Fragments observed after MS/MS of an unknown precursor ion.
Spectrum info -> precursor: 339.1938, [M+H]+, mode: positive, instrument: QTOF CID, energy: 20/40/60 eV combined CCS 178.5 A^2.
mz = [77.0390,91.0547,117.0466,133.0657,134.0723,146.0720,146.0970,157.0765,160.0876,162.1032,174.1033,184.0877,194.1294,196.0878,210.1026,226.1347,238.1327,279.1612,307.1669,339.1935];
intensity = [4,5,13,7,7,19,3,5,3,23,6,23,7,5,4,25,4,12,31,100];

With [M+H]+ as the ion type, we get M = 339.1938 - 1.0073 = 338.1865.
With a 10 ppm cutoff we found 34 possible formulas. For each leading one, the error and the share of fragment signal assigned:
C20H25F3O +2.3 ppm, 78%
C18H22N6O +3.0 ppm, 100%
C22H26O3 -4.9 ppm, 82%
C17H26N2O5 +7.0 ppm, 72%
No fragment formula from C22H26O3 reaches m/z 117.0466, yet C18H22N6O explains it as C7H5N2+.
We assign C18H22N6O, which fits the MS/MS peaks best (+3.0 ppm; RDBE = 11).
Reading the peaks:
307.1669 C17H19N6+, loss of methanol (CH4O)
226.1347 C14H16N3+, loss of C4H7N3O
194.1294 C10H16N3O+, loss of C8H7N3
184.0877 C11H10N3+, loss of C7H13N3O
162.1032 C9H12N3+, loss of C9H11N3O
146.0720 C8H8N3+, loss of C10H15N3O
117.0466 C7H5N2+, loss of C11H18N4O
Here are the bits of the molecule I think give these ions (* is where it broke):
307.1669 *Cc1n[nH]c(C2CN(c3nc(C#N)ccc3C)CC2C2CC2)n1
226.1347 *C1CN(c2nc(C#N)ccc2C)CC1C1CC1
184.0877 *C1CN(c2nc(C#N)ccc2C)CC1*
117.0466 *c1nc(C#N)ccc1C
Structure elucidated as COCc1n[nH]c(C2CN(c3nc(C#N)ccc3C)CC2C2CC2)n1; its formula is C18H22N6O.
Note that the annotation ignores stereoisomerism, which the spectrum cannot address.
